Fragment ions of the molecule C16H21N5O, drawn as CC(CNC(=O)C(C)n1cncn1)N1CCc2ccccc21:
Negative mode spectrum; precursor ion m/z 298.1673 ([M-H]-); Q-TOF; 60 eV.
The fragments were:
116.0506   100 "C8H6N-", 68.0256   88 "C2H2N3-", 116.0583   15, 118.0671   3 "C8H8N-", 91.0565   2 "C7H7-", 94.0413   2 "C4H4N3-"
CCS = 175.5
